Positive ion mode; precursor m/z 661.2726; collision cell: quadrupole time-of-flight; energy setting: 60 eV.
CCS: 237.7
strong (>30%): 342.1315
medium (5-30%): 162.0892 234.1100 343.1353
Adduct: [2M+Na]+
Formula: C17H21NO5
Groups: carboxylic acid; amide; benzene ring; piperidine
Smiles: O=C(O)CCC1CCCCN1C(=O)C1COc2ccccc2O1
